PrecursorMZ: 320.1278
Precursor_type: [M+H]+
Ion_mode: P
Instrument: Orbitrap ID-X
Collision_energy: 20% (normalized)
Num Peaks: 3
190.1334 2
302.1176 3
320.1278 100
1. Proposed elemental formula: C20H17NO3
2. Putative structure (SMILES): CC(=O)c1c(O)c(C)c(-c2ccccc2)n(-c2ccccc2)c1=O
